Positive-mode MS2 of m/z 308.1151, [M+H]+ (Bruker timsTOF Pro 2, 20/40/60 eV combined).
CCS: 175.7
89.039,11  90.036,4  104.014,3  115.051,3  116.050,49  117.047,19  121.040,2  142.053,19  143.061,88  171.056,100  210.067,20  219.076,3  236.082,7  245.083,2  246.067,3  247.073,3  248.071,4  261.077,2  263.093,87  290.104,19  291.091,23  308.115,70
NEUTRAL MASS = 307.1069
FORMULA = C16H13N5O2
FRAGMENTS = 291.091 C16H11N4O2+; 290.104 C16H12N5O+; 263.093 C15H11N4O+; 210.067 C12H8N3O+; 171.056 C10H7N2O+; 143.061 C9H7N2+; 142.053 C9H6N2+; 89.039 C7H5+
SMILES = NC(=O)c1cccc(NC(=O)c2cccc(-n3cccn3)c2)n1
